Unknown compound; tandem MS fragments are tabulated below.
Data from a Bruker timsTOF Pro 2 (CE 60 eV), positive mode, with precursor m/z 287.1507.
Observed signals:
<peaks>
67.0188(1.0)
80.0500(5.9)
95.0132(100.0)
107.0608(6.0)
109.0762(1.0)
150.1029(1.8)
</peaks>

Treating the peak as [M+H]+ leaves a neutral of 287.1507 - 1.0073 = 286.1434 Da.
Mass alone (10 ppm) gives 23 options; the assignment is C15H18N4O2, error +1.6 ppm, RDBE 9.
Going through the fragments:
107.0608 C6H7N2+, loss of C9H12N2O2
95.0132 C5H3O2+, loss of C10H16N4
80.0500 C5H6N+, loss of C10H13N3O2
Each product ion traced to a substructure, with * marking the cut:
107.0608 *c1nc(C)cnc1C
95.0132 *C(=O)c1ccco1
With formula C15H18N4O2, the structure that explains the spectrum is c1(C)cnc(C)c(N2CCN(C(=O)c3ccco3)CC2)n1.
